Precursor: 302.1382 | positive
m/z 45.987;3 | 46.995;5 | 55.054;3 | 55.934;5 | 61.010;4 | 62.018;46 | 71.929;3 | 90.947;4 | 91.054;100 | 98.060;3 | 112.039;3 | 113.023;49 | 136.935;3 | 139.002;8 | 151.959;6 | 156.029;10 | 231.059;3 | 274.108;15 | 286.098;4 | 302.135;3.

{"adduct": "[M+H]+", "formula": "C17H19NO4", "fragments": "274.108 C15H16NO4+, 156.029 C6H6NO4+, 139.002 C6H3O4+, 113.023 C5H5O3+, 91.054 C7H7+", "rdbe": "9", "smiles": "CCOc1coc(C(=O)NCCCc2ccccc2)cc1=O", "instrument": "Orbitrap ID-X", "collision_energy": "NCE 45"}
